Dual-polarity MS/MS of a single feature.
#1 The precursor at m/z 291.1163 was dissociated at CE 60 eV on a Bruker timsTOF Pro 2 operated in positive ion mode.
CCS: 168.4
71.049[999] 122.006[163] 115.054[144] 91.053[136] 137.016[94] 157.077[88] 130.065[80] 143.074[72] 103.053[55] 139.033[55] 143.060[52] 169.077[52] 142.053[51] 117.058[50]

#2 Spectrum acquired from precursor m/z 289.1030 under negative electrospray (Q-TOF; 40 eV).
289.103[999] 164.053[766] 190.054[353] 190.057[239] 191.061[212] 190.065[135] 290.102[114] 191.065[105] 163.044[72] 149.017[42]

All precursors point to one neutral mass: 290.1090 from 291.1163 as [M+H]+, 290.1103 from 289.1030 as [M-H]-.
1. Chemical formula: C15H18N2O2S
2. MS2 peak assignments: from the [M+H]+ precursor, 137.016 C6H5N2S+; 122.006 C6H4NS+; 71.049 C4H7O+
3. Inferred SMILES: N#Cc1c(NC(=O)C2CCCO2)sc2c1CCCCC2
